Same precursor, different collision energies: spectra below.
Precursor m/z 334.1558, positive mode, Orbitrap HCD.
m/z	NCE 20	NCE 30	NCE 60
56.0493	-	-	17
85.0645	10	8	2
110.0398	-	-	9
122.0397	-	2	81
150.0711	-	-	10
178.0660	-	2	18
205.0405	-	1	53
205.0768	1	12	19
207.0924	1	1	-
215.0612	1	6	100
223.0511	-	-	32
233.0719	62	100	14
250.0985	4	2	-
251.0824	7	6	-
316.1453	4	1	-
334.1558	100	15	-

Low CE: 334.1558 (C17H21FN3O3+) most intense. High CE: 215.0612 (C12H8FN2O+) most intense.
1. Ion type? [M+H]+
2. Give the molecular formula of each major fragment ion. 233.0719 C12H10FN2O2+, 215.0612 C12H8FN2O+, 205.0768 C11H10FN2O+, 205.0405 C10H6FN2O2+, 56.0493 C3H6N+
3. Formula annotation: C17H20FN3O3
4. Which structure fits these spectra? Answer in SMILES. CCOc1cn(-c2ccc(F)cc2)nc1C(=O)NCC1CCCO1
